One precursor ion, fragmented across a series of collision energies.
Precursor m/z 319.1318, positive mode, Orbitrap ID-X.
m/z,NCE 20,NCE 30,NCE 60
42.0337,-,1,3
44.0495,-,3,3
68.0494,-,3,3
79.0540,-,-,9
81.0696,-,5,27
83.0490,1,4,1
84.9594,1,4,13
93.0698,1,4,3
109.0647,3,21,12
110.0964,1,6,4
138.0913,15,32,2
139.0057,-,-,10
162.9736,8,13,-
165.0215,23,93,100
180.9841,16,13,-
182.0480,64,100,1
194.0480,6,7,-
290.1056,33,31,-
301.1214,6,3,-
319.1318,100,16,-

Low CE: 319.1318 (C16H20ClN4O+) most intense. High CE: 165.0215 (C8H6ClN2+) most intense.
adduct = [M+H]+
fragments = 290.1056 C15H17ClN3O+; 182.0480 C8H9ClN3+; 165.0215 C8H6ClN2+; 138.0913 C8H12NO+; 109.0647 C7H9O+; 81.0696 C6H9+
formula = C16H19ClN4O
smiles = O=C(NCc1cn2cc(Cl)ccc2n1)C1CC12CCNCC2
